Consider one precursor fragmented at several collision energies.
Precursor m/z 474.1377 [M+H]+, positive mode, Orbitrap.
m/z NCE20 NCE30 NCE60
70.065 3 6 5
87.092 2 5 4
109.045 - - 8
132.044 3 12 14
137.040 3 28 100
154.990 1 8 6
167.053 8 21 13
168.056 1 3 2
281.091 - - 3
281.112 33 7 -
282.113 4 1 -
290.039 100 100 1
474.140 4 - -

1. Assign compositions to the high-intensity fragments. 137.040 C8H6FO+, 132.044 C8H6NO+
2. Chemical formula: C27H21ClFN3O2
3. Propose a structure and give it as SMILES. Cc1ccc(F)cc1C(=O)Nc1ccc(C(=O)N2Cc3cccn3Cc3ccccc32)c(Cl)c1
4. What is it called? Lixivaptan
